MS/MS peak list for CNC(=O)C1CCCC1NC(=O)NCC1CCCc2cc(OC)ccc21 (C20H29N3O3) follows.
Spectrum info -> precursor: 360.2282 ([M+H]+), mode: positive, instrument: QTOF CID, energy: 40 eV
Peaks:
+++ [> 30 %]:
112.077 [C6H10NO+],175.113 [C12H15O+]
++ [5–30 %]:
95.050 [C6H7O+],126.092 [C7H12NO+],138.056 [C7H8NO2+],143.119 [C7H15N2O+],169.098 [C8H13N2O2+]
+ [≤ 5 %]:
84.082 [C5H10N+],121.066 [C8H9O+],125.108 [C7H13N2+],147.081 [C10H11O+],160.089
Ion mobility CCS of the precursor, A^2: 178.3
